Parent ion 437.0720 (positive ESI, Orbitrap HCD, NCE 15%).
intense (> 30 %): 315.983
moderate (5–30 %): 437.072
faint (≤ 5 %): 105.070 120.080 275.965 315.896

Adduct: [M+H]+
Formula: C19H21IN2O2
Groups: secondary amine, nitrile, benzene ring
Smiles: CCOc1cc(CNCCc2ccccc2)cc(I)c1OCC#N
